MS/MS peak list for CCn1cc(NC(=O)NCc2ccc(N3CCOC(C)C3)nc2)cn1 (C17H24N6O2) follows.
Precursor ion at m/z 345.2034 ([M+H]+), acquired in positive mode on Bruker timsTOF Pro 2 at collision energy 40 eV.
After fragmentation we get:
106.065 35
107.060 23 C6H7N2+
120.081 263
132.069 20 C8H8N2+
133.040 31 C7H5N2O+
133.077 84 C8H9N2+
134.084 68 C8H10N2+
138.067 159 C6H8N3O+
147.091 41 C9H11N2+
150.103 123 C8H12N3+
174.068 23
176.083 999 C9H10N3O+
179.119 37 C10H15N2O+
190.098 143 C10H12N3O+
191.118 665 C11H15N2O+
208.145 86 C11H18N3O+
216.113 98 C12H14N3O+
234.124 524 C12H16N3O2+
287.164 31
